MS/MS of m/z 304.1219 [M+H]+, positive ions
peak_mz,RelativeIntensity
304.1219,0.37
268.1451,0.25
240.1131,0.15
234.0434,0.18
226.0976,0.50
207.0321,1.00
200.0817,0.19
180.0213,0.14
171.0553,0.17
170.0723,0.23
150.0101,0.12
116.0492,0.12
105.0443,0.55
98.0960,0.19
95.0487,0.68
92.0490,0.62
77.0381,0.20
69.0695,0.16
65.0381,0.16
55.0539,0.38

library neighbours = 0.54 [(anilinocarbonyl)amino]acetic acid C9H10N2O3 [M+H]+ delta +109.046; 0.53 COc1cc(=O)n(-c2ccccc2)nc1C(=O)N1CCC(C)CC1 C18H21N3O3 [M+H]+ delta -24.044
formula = C16H18ClN3O
precursor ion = C16H19ClN3O+
fragments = 268.1451 C16H18N3O+; 234.0434 C11H9ClN3O+; 226.0976 C13H12N3O+; 207.0321 C10H8ClN2O+; 200.0817 C11H10N3O+; 98.0960 C6H12N+; 77.0381 C6H5+; 55.0539 C4H7+
diagnostic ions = 77.0381 = phenyl
groups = benzene ring, piperidine, aryl chloride
smiles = CC1CCN(c2cnn(-c3ccccc3)c(=O)c2Cl)CC1
instrument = Orbitrap ID-X
collision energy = NCE 60
